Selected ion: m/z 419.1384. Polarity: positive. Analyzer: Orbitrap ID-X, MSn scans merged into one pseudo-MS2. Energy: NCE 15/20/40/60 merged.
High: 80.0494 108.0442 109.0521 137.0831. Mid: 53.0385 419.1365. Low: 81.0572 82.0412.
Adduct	[M+H]+
Neutral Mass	418.1311
Precursor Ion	C19H23N4O5S+
Fragments	109.0521 C6H7NO+; 108.0442 C6H6NO+; 81.0572 C5H7N+; 80.0494 C5H6N+; 53.0385 C4H5+
Formula	C19H22N4O5S
Rdbe	11
Groups	amide; aniline nitrogen; sulfonamide; benzene ring; furan; pyrazole
Name	5-{4-[(4-ETHOXYPHENYL)SULFAMOYL]-5-METHYLFURAN-2-YL}-N,N-DIMETHYL-1H-PYRAZOLE-4-CARBOXAMIDE
Smiles	CCOc1ccc(NS(=O)(=O)c2cc(-c3[nH]ncc3C(=O)N(C)C)oc2C)cc1
